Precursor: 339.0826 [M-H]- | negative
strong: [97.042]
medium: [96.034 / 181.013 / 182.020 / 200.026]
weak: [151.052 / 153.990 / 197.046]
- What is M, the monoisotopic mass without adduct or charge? 340.0893
- Empirical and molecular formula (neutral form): C15H17FN2O4S
- Candidate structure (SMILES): COc1ccc(CS(=O)C(C)C(=O)Nc2cc(C)no2)cc1F
- Which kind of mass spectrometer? Bruker timsTOF Pro 2
- Collision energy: 40 eV
- Collision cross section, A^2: 179.8
